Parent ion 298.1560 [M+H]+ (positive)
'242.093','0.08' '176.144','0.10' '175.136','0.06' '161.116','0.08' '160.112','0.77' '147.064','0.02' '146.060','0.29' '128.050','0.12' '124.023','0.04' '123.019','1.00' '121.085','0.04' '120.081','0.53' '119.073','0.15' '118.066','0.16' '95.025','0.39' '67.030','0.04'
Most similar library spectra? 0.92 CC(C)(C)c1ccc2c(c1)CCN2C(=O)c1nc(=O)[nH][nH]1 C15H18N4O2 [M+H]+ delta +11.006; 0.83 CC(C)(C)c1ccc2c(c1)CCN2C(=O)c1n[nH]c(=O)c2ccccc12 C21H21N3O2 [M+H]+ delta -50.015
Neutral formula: C17H19N3O2
Proposed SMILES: CC(C)(C)c1ccc2c(c1)CCN2C(=O)c1ccc(=O)[nH]n1
What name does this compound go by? 6-(5-tert-butyl-2,3-dihydro-1H-indole-1-carbonyl)-2,3-dihydropyridazin-3-one
Instrument: Bruker timsTOF Pro 2
CE: 40 eV
